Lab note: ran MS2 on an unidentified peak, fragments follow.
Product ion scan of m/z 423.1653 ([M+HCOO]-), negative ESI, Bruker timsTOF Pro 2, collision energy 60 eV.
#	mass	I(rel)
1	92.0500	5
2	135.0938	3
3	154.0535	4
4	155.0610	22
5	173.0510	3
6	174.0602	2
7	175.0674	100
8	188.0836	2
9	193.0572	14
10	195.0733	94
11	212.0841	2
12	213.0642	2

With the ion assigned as [M+HCOO]-, the free molecule has mass 423.1653 - 44.9982 = 378.1671.
Accurate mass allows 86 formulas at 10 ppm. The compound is C19H21F3N4O (+0.9 ppm, 10 rings plus double bonds).
Reading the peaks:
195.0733 C10H9F2N2-, loss of C10H13FN2O3
193.0572 C10H7F2N2-, loss of C10H15FN2O3
175.0674 C10H8FN2-, loss of C10H14F2N2O3
155.0610 C10H7N2-, loss of C10H15F3N2O3
154.0535 C10H6N2-, loss of C10H16F3N2O3
92.0500 C6H6N-, loss of C14H16F3N3O3
Explained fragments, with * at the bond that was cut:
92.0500 *Nc1ccccc1
Structure: Cc1nc2c(c(C(F)(F)F)n1)CC(C(=O)NCCNc1ccccc1)CC2 (C19H21F3N4O).
